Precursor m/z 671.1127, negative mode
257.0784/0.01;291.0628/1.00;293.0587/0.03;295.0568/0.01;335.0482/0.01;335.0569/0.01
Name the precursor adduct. [2M-H]-. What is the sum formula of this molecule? C15H16N2O3S2. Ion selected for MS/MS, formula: C30H31N4O6S4-. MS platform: Bruker timsTOF Pro 2. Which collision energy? 40 eV. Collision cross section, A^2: 257.9.
